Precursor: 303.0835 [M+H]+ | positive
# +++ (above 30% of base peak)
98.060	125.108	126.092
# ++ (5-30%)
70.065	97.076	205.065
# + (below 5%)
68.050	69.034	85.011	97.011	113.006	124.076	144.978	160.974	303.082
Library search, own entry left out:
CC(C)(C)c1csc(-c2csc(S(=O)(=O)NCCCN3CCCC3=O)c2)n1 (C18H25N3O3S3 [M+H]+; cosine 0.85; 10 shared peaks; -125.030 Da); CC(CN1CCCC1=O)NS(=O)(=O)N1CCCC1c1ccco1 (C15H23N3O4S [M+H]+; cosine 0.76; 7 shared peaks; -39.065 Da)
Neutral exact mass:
302.0759
Possible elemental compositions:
C12H18N2O3S2 (+1.1 ppm), C17H15FO2S (-4.8 ppm), C10H15N4O5P (-5.9 ppm), C10H9F3N6O2 (+7.7 ppm), C12H10F4N4O (-9.4 ppm); 59 CHNOPSFCl formulas within 10 ppm
Composition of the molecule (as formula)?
C12H18N2O3S2
What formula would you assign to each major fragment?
205.065 C7H13N2O3S+, 126.092 C7H12NO+, 125.108 C7H13N2+, 98.060 C5H8NO+, 70.065 C4H8N+
Any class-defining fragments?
70.065 = pyrrolinium (proline/pyrrolidine immonium)
Can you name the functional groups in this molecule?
lactam; sulfonamide; thiophene
Top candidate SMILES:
Cc1ccc(S(=O)(=O)NCCCN2CCCC2=O)s1
What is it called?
5-methyl-N-[3-(2-oxopyrrolidin-1-yl)propyl]thiophene-2-sulfonamide
MS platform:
Bruker timsTOF Pro 2
Collision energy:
stepped 20/40/60 eV
Collision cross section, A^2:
164.3
